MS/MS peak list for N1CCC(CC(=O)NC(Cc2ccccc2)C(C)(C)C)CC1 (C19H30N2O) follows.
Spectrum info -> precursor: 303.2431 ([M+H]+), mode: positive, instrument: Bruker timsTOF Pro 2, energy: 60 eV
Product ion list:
[(126.0918 7)[C7H12NO+] (105.0703 37)[C8H9+] (103.0544 6)[C8H7+] (98.0968 4)[C6H12N+] (91.0545 81)[C7H7+] (84.0811 2)[C5H10N+] (83.0491 12)[C5H7O+] (82.0653 100)[C5H8N+] (80.0498 9)[C5H6N+] (79.0544 7)[C6H7+] (77.0390 6)[C6H5+] (67.0417 6)[C4H5N+] (65.0387 5)[C5H5+]]
